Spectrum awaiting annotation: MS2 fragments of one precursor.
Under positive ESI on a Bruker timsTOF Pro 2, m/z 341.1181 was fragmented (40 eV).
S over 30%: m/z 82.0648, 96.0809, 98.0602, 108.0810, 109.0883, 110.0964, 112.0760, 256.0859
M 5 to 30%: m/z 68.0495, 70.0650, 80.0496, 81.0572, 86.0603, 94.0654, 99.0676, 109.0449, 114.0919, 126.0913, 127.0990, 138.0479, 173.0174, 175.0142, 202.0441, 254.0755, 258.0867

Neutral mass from [M+H]+: 341.1181 - 1.0073 = 340.1108 Da.
Accurate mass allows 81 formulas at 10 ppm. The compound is C15H18ClFN4O2 (+1.7 ppm, 8 rings plus double bonds).
Fragment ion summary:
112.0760 C6H10NO+, loss of C9H9ClFN3O
110.0964 C7H12N+, loss of C8H7ClFN3O2
108.0810 C7H10N+, loss of C8H9ClFN3O2
98.0602 C5H8NO+, loss of C10H11ClFN3O
96.0809 C6H10N+, loss of C9H9ClFN3O2
On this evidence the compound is 1-[2-(2-chloro-4-fluorophenoxy)ethyl]-3-[(1H-1,2,3-triazol-1-yl)methyl]pyrrolidin-3-ol (C15H18ClFN4O2), SMILES OC1(Cn2ccnn2)CCN(CCOc2ccc(F)cc2Cl)C1.
